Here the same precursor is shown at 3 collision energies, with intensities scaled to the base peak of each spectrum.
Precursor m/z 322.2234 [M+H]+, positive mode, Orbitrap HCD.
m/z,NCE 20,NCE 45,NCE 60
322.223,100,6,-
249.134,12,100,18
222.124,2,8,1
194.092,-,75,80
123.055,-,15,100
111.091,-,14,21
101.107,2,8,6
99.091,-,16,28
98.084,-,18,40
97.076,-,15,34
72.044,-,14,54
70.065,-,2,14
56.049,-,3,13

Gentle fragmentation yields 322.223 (C16H28N5O2+) as the main ion, while stronger fragmentation makes 123.055 (C6H7N2O+) the main ion.
Question: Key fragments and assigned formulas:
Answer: 249.134 C12H17N4O2+, 194.092 C9H12N3O2+, 123.055 C6H7N2O+, 111.091 C6H11N2+, 99.091 C5H11N2+, 98.084 C5H10N2+, 97.076 C5H9N2+, 72.044 C3H6NO+
Question: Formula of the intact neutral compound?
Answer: C16H27N5O2
Question: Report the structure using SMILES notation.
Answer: Cc1cc(C(=O)N2CCN(C)CC2)nn1CC(=O)NCC(C)C
